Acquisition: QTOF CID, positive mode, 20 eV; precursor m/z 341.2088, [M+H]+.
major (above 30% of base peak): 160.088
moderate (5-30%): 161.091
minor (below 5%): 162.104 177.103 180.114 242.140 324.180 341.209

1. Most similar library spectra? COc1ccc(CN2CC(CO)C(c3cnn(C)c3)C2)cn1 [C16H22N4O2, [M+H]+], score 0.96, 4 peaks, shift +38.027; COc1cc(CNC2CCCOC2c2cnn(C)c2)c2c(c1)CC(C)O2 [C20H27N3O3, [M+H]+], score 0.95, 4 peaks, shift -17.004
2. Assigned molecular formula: C18H24N6O
3. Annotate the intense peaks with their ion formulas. 162.104 C9H12N3+, 160.088 C9H10N3+
4. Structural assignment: Cc1nn(C)c2ncc(CNC3CCCOC3c3cnn(C)c3)cc12
